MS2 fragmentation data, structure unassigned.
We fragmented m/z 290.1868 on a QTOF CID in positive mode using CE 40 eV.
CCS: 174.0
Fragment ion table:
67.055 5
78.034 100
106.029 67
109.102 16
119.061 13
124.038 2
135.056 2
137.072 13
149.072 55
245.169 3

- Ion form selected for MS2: [M+H]+
- Which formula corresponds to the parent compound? C16H23N3O2
- Tentative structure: NC(=O)CN(CCC1CCCCC1)C(=O)c1ccccn1
- Can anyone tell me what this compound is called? 2-[N-(2-cyclohexylethyl)-1-(pyridin-2-yl)formamido]acetamide
